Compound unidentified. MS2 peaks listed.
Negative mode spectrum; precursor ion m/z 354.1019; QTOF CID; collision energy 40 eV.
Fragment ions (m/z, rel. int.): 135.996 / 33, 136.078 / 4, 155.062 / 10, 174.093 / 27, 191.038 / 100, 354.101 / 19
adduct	[M-H]-
formula	C19H18ClN3O2
smiles	COCc1cccc(NC(=O)c2n[nH]c(-c3ccc(Cl)cc3)c2C)c1
